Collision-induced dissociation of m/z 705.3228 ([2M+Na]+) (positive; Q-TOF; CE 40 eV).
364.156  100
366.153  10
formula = C17H27NO4S
fragments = 364.156 C17H27NNaO4S+
